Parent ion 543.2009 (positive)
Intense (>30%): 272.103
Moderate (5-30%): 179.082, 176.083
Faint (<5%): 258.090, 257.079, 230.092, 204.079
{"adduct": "[2M+H]+", "neutral_mass": "271.0957", "formula": "C14H13N3O3", "smiles": "Cn1c(=O)n(C)c2cc(NC(=O)c3ccco3)ccc21", "instrument": "Bruker timsTOF Pro 2", "collision_energy": "60 eV", "ccs": "234.3"}
